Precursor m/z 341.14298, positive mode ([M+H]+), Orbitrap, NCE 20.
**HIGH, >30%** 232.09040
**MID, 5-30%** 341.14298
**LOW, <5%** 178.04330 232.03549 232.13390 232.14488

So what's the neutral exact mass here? 340.1358. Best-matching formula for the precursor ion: C18H21N4OS+. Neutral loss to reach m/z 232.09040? C6H7NO. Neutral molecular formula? C18H20N4OS. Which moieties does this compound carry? pyridine, piperidine, thiophene, pyrimidine. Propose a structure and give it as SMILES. Cc1cccc(OCC2CCCN(c3ncnc4ccsc34)C2)n1.
